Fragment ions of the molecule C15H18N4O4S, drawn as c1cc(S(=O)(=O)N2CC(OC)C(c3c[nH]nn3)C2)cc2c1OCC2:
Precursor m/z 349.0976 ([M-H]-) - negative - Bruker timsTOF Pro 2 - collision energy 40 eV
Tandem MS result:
118.0426: 1.00 C6H4N3-; 183.0125: 0.95 C8H7O3S-; 134.0377: 0.66; 119.0506: 0.42 C8H7O-; 182.0043: 0.30 C6H4N3O2S-; 167.0942: 0.27 C7H11N4O-; 138.0677: 0.24 C6H8N3O-; 135.0675: 0.19 C6H7N4-; 123.0439: 0.18; 349.0979: 0.16 C15H17N4O4S-; 198.0237: 0.11 C8H8NO3S-; 95.0490: 0.07; 108.0568: 0.04 C5H6N3-; 94.0405: 0.03 C4H4N3-; 307.0747: 0.03; 166.0089: 0.03
